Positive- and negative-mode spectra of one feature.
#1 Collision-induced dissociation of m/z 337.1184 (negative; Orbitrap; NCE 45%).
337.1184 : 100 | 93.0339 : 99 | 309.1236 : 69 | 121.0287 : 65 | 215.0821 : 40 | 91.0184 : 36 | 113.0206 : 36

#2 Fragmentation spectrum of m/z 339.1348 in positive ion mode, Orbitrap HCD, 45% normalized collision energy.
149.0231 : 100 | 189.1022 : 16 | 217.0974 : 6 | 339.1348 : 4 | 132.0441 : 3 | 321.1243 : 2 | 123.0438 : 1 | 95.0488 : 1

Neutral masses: 338.1257 from 337.1184 as [M-H]-; 338.1275 from 339.1348 as [M+H]+.
- Elemental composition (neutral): C19H18N2O4
- Fragment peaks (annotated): from the [M+H]+ precursor, 217.0974 C12H13N2O2+; 189.1022 C11H13N2O+; 149.0231 C8H5O3+; 132.0441 C8H6NO+
- Top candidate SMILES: Cc1cc(NC(=O)c2ccc3c(c2)OCO3)ccc1N1CCCC1=O
